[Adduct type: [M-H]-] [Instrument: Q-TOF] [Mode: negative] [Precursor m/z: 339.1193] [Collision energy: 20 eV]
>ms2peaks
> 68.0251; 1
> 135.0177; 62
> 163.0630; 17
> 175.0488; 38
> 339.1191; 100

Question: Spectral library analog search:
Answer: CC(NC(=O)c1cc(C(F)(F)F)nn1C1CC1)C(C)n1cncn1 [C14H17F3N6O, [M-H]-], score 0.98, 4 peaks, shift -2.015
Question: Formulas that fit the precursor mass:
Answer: C11H25ClN6S2 (-1.4 ppm), C14H15F3N6O (+1.9 ppm), C21H21FOS (-9.2 ppm); 68 CHNOPSFCl formulas within 10 ppm
Question: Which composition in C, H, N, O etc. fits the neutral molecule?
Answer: C14H15F3N6O
Question: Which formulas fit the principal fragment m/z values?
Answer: 175.0488 C7H6F3N2-; 163.0630 C7H7N4O-; 135.0177 C4H2F3N2-
Question: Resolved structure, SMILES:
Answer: C1(n2nc(C(F)(F)F)cc2C(=O)NCC2(n3cncn3)CC2)CC1
